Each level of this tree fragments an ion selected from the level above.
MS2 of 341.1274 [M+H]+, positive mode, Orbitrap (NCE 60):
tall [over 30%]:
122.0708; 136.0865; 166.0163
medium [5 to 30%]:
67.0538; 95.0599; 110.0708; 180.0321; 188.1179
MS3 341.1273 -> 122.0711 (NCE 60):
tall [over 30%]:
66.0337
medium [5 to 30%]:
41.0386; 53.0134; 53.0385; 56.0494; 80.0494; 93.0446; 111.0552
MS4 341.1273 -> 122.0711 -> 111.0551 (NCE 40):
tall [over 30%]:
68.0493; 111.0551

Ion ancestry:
C17H18ClN6+ -(C11H10ClN3)-> C6H8N3+
formula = C17H17ClN6
smiles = C1C2CN(c3ncc(C#N)cc3Cl)CC2CN1c1nccc(C)n1
